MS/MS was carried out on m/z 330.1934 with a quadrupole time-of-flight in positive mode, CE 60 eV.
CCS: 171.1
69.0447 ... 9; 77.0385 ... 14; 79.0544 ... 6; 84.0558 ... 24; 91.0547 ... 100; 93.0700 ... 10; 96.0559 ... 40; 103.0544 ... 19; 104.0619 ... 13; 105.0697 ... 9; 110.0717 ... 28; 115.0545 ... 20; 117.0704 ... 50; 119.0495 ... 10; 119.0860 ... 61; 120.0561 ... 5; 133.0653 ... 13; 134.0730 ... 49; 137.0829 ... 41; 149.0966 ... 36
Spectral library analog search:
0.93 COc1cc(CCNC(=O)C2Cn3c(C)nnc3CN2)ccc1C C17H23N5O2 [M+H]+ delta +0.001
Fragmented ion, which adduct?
[M+H]+
Possible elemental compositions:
C17H23N5O2 (+2.9 ppm), C14H29F2NO3S (+7.6 ppm), C14H24F5N3 (-8.9 ppm), C11H28ClN5O4 (+9.5 ppm); 25 CHNOPSFCl formulas within 10 ppm
Assigned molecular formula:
C17H23N5O2
Major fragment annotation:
119.0860 C9H11+; 117.0704 C9H9+; 91.0547 C7H7+
Any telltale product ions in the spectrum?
91.0547 = benzyl/tropylium, 77.0385 = phenyl
Suggested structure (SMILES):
COc1ccc(C)cc1CCNC(=O)C1Cn2c(C)nnc2CN1
So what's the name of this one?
N-[2-(2-methoxy-5-methylphenyl)ethyl]-3-methyl-5H,6H,7H,8H-[1,2,4]triazolo[4,3-a]pyrazine-6-carboxamide
